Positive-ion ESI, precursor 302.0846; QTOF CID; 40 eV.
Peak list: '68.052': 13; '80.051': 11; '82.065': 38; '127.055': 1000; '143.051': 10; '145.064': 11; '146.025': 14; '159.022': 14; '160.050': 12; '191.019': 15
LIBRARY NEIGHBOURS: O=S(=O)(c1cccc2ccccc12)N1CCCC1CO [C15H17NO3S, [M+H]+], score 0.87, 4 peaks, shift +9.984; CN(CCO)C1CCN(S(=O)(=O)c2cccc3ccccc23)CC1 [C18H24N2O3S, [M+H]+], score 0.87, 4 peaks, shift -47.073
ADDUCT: [M+H-NH3]+
FORMULA: C16H18N2O3S
SMILES: NC(=O)C1CCN(S(=O)(=O)c2cccc3ccccc23)CC1
